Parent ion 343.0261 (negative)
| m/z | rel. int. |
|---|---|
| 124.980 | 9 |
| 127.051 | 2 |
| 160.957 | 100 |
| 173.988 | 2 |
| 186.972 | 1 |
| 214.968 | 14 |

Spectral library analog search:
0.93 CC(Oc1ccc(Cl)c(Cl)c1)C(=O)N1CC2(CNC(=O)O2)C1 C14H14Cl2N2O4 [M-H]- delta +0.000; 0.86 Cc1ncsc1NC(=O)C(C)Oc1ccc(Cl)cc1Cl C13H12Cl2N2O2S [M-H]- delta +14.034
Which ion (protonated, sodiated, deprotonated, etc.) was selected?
[M-H]-
Possible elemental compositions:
C14H14Cl2N2O4 (+0.9 ppm), C13H6ClFN8O (-1.0 ppm), C9H15F2N4O2PS2 (-2.4 ppm); 131 CHNOPSFCl formulas within 10 ppm
What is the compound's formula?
C14H14Cl2N2O4
Putative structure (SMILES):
C1N(C(=O)C(C)Oc2ccc(Cl)cc2Cl)CC12CNC(=O)O2
Title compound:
2-[2-(2,4-dichlorophenoxy)propanoyl]-5-oxa-2,7-diazaspiro[3.4]octan-6-one
Which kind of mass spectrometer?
Bruker timsTOF Pro 2
Energy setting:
40 eV
Collision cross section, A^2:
186.3
